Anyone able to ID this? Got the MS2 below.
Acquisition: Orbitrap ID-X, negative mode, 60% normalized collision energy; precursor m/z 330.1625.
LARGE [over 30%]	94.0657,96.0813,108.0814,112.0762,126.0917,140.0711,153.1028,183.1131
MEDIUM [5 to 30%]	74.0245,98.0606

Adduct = [M-H]-
Formula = C15H23F2N3O3
Smiles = CNC(=O)C12CCOCC1CN(C(=O)NC1CCC(F)(F)C1)C2
Name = rac-(3aR,7aR)-N2-(3,3-difluorocyclopentyl)-N7a-methyl-octahydropyrano[3,4-c]pyrrole-2,7a-dicarboxamide
